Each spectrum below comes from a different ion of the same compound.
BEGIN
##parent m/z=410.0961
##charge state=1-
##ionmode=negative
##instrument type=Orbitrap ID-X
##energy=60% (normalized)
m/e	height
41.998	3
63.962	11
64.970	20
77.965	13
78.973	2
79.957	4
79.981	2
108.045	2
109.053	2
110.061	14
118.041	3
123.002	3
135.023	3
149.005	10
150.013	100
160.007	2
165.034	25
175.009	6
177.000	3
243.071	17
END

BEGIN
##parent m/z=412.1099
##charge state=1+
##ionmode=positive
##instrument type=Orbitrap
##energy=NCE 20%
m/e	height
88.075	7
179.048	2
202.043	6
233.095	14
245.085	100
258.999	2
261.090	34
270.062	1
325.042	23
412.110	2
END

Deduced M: 411.1034 from 410.0961 as [M-H]-, 411.1026 from 412.1099 as [M+H]+.
Identify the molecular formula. C16H21N5O4S2
Fragment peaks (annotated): from the [M-H]- precursor, 243.071 C12H11N4S-, 165.034 C4H9N2O3S-, 150.013 C6H4N3S-, 110.061 C6H8NO-, 64.970 HO2S-
Compound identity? N-(2,1,3-BENZOTHIADIAZOL-4-YL)-1-(MORPHOLINE-4-SULFONYL)PIPERIDINE-4-CARBOXAMIDE
Structure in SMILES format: O=C(Nc1cccc2nsnc12)C1CCN(S(=O)(=O)N2CCOCC2)CC1
